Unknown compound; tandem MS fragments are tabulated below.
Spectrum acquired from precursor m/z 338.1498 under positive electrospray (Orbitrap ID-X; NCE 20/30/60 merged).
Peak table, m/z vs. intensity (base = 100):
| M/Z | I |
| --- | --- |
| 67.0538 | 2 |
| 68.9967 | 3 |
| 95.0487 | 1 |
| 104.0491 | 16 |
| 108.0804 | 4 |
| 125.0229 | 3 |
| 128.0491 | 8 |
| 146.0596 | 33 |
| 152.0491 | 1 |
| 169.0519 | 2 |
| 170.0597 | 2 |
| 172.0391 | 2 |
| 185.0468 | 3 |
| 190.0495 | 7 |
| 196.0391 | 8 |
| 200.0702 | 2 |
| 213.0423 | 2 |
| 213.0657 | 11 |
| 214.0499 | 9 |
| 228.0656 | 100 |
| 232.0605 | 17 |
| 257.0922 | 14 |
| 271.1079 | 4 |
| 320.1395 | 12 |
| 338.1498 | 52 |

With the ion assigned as [M+H]+, the free molecule has mass 338.1498 - 1.0073 = 337.1425.
5 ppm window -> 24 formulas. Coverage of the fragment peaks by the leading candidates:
C19H19N3O3 -0.3 ppm, 94%
C9H17F2N9O3 +0.8 ppm, 77%
C12H19N9OS -2.4 ppm, 91%
C14H22F3N3OS -3.1 ppm, 79%
We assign C19H19N3O3, which fits the MS/MS peaks best (-0.3 ppm; RDBE = 12).
Formulas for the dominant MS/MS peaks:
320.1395 C19H18N3O2+, loss of water (H2O)
257.0922 C14H13N2O3+, loss of C5H7N
228.0656 C13H10NO3+, loss of C6H10N2
214.0499 C12H8NO3+, loss of C7H12N2
213.0657 C12H9N2O2+, loss of C7H11NO
This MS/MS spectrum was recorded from COc1cc(=O)n(-c2ccccc2)cc1C(=O)NCCn1cccc1, which has the formula C19H19N3O3.
